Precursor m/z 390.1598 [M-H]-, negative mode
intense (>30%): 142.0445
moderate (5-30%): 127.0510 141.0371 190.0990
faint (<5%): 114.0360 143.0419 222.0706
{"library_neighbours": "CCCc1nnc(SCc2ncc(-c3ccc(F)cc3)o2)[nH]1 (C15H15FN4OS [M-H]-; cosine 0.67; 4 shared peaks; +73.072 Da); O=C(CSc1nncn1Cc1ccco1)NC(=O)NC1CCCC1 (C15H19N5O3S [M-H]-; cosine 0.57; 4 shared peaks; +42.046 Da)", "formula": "C18H25N5O3S", "fragments": "190.0990 C10H12N3O-; 142.0445 C5H8N3S-; 141.0371 C7H9OS-", "smiles": "CC(C)c1nnc(SCCCN2C(=O)NC(C)(C)C2=O)n1Cc1ccco1", "instrument": "Bruker timsTOF Pro 2", "collision_energy": "60 eV", "ccs": "192.9"}
